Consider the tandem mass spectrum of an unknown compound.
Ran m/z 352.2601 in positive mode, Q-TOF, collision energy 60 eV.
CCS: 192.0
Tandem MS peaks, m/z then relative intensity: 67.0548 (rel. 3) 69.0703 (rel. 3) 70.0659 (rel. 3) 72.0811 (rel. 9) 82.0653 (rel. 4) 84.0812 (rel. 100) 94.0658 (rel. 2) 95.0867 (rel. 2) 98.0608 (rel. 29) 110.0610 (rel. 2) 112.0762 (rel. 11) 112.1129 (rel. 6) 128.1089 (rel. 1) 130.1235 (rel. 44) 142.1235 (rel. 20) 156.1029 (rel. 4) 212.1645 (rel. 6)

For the [M+H]+ case the neutral comes to 352.2601 - 1.0073 = 351.2528 Da.
formula_candidates=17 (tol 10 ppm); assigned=C19H33N3O3; error=+1.8 ppm; rdbe=5
Annotated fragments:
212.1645 C12H22NO2+, loss of C7H12N2O
156.1029 C8H14NO2+, loss of C11H20N2O
142.1235 C8H16NO+, loss of C11H18N2O2
130.1235 C7H16NO+, loss of C12H18N2O2
112.1129 C7H14N+, loss of C12H20N2O3
112.0762 C6H10NO+, loss of C13H24N2O2
98.0608 C5H8NO+, loss of C14H26N2O2
84.0812 C5H10N+, loss of C14H24N2O3; tetrahydropyridinium (piperidine type)
72.0811 C4H10N+, loss of C15H24N2O3
Substructure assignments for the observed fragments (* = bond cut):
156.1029 *C(=O)N1CC(C)(C)OCC1C
130.1235 *N1CC(C)(C)OCC1C
112.0762 *C(=O)NC1CCCC1
84.0812 *NC1CCCC1
Compound: C1CCC(NC(=O)N2CCCC(C(=O)N3CC(C)(C)OCC3C)C2)C1; Formula: C19H33N3O3
